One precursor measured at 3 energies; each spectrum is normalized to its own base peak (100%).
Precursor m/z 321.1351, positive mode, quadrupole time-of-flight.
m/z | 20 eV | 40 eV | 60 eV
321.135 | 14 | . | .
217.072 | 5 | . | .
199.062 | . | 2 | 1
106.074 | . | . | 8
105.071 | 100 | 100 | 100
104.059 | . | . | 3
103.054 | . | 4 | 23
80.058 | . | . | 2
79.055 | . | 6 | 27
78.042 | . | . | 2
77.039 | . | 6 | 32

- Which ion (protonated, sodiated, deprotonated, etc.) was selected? [M+H]+
- Which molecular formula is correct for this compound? C18H16N4O2
- Candidate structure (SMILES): Cc1ccc(Cn2cccc(NC(=O)c3cnccn3)c2=O)cc1
- Annotated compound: N-{1-[(4-methylphenyl)methyl]-2-oxo-1,2-dihydropyridin-3-yl}pyrazine-2-carboxamide
